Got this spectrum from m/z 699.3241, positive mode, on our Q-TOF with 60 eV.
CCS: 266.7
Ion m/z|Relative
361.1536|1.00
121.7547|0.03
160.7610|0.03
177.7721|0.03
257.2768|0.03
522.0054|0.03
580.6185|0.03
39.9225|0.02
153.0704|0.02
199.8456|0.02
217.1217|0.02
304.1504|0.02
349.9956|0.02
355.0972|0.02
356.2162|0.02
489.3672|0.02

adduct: [2M+Na]+
neutral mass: 338.1664
precursor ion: C34H52N4NaO6S2+
formula: C17H26N2O3S
rdbe: 6
groups: tertiary amine, sulfonamide, benzene ring, piperidine, pyrrolidine
smiles: CCOc1cccc(S(=O)(=O)N2CCC3(CCCN(C)C3)C2)c1
